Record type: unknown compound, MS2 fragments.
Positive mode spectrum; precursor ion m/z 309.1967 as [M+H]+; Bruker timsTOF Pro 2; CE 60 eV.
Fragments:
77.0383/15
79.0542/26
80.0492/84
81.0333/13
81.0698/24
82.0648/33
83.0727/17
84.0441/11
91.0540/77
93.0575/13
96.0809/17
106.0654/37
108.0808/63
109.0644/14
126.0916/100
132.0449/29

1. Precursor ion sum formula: C20H25N2O+
2. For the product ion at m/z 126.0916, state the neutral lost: C13H13N
3. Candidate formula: C20H24N2O
4. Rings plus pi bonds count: 10
5. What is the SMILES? O=C(CCC1CCCN1)Nc1ccccc1Cc1ccccc1
